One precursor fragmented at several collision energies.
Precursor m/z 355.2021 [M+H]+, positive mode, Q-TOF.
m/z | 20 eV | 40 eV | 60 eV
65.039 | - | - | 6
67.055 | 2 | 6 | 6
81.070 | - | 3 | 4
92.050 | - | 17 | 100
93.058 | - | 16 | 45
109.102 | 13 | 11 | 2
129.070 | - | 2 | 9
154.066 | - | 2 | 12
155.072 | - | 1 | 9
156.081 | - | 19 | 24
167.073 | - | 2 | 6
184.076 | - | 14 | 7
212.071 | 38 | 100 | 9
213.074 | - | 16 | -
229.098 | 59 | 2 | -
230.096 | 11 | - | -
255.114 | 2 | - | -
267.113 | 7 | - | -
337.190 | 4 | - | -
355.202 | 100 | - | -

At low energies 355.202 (C21H27N2O3+) dominates the spectrum; 92.050 (C6H6N+) does so at high energies.
1. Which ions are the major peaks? 229.098 C13H13N2O2+, 212.071 C13H10NO2+, 184.076 C12H10NO+, 156.081 C11H10N+, 154.066 C11H8N+, 109.102 C8H13+, 93.058 C6H7N+, 92.050 C6H6N+
2. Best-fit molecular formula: C21H26N2O3
3. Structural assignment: CC(C)C1CC(NC(=O)c2cccc(OCc3cccnc3)c2)CCO1
